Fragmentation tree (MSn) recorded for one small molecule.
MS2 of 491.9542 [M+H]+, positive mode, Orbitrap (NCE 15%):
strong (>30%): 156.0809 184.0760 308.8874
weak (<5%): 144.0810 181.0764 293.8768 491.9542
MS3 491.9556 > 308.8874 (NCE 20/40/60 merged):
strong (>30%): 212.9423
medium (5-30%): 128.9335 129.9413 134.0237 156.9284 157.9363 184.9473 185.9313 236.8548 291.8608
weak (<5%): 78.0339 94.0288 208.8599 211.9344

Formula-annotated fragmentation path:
C19H16Br2N3O3+ -(C12H9NO)-> C7H7Br2N2O2+
{"formula": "C19H15Br2N3O3", "smiles": "O=C(CNc1ccc2ccccc2c1)NN=Cc1cc(Br)c(O)c(Br)c1O"}
